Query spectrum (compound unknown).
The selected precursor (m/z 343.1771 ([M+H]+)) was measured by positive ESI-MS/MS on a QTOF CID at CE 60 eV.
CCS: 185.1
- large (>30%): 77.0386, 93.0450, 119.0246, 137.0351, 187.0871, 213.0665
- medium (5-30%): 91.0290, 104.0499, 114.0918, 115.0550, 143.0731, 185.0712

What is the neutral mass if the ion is [M+H]+? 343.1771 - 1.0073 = 342.1698 Da.
48 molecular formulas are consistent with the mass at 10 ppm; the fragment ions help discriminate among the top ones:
C11H22N10OS -0.2 ppm, 95%
C18H22N4O3 +1.8 ppm, 100%
C11H19FN10O2 +6.4 ppm, 95%
Chosen: C18H22N4O3. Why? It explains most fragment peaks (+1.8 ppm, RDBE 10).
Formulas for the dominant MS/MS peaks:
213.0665 C12H9N2O2+, loss of C6H14N2O
137.0351 C6H5N2O2+, loss of C12H18N2O
119.0246 C6H3N2O+, loss of C12H20N2O2
93.0450 C5H5N2+, loss of C13H18N2O3
77.0386 C6H5+, loss of C12H18N4O3; phenyl
Substructure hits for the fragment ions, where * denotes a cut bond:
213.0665 *C(=O)Nc1ccnc(Oc2ccccc2)c1
137.0351 *Oc1cc(NC(*)=O)ccn1
119.0246 *C(=O)Nc1ccnc(*)c1
93.0450 *Nc1ccnc(*)c1
Here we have 2-methyl-N-(2-{[(2-phenoxypyridin-4-yl)carbamoyl]amino}ethyl)propanamide, C18H22N4O3, whose SMILES is CC(C)C(=O)NCCNC(=O)Nc1ccnc(Oc2ccccc2)c1.
